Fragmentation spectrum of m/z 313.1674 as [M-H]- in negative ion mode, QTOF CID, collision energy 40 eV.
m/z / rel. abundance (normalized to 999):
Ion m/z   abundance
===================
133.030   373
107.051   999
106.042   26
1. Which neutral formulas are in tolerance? C17H22N4O2 (+1.3 ppm), C14H26N4O2S (-9.5 ppm), C17H27FO2S (+9.9 ppm); 29 CHNOPSFCl formulas within 10 ppm
2. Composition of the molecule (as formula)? C17H22N4O2
3. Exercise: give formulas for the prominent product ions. 133.030 C8H5O2-, 107.051 C7H7O-
4. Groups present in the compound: amide; phenol; benzene ring; piperidine; pyrazole
5. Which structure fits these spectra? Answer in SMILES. Cn1cc(N2CCCC(NC(=O)Cc3ccccc3O)C2)cn1
